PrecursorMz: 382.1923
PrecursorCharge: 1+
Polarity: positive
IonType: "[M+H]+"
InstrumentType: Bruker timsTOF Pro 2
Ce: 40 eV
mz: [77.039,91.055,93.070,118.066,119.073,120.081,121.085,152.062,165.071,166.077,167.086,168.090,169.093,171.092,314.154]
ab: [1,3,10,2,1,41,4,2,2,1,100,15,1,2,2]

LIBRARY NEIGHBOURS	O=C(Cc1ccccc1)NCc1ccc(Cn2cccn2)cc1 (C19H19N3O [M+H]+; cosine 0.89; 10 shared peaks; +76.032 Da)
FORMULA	C25H23N3O
FRAGMENTS	167.086 C13H11+; 120.081 C8H10N+; 93.070 C7H9+; 91.055 C7H7+
DIAGNOSTIC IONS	91.055 = benzyl/tropylium
SMILES	O=C(NCc1ccc(Cn2cccn2)cc1)C(c1ccccc1)c1ccccc1
